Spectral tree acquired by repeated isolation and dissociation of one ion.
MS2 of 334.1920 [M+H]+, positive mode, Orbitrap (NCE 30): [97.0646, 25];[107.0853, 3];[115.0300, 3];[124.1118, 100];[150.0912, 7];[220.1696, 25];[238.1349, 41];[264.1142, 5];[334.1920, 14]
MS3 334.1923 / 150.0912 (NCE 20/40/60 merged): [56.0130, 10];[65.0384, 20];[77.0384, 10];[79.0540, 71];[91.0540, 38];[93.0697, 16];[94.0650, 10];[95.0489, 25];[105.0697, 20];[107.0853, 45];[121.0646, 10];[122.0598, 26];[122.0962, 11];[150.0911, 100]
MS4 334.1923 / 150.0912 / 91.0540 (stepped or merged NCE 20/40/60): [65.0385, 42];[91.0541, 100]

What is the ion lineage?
C18H25FN3O2+, minus C9H13FN2O gives C9H12NO+, minus C2H5NO gives C7H7+
Neutral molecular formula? C18H24FN3O2
Identify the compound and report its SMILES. CC1(C)CC1C(=O)N1CC2CCCC2(COc2ncc(F)cn2)C1
